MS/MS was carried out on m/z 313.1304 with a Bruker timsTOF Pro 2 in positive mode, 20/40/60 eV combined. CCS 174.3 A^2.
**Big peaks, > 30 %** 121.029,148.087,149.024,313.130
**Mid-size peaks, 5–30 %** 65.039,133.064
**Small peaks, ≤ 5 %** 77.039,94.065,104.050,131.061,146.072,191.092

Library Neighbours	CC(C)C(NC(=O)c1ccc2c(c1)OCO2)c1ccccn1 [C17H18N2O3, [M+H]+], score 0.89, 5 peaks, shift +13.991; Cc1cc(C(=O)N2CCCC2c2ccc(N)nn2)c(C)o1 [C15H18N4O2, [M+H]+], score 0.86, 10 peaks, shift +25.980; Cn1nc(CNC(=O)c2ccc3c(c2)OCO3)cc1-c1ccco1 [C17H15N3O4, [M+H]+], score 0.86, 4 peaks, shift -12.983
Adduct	[M+H]+
Candidate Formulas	C16H16N4O3 (+2.8 ppm), C8H17F5N4O3 (+3.3 ppm), C11H17ClN8O (+5.6 ppm), C15H20O7 (+7.1 ppm), C9H21FN6OS2 (+9.3 ppm); 41 CHNOPSFCl formulas within 10 ppm
Formula	C16H16N4O3
Fragments	149.024 C8H5O3+; 148.087 C8H10N3+; 131.061 C8H7N2+; 121.029 C7H5O2+; 65.039 C5H5+
Smiles	Nc1ccc(C2CCCN2C(=O)c2ccc3c(c2)OCO3)nn1
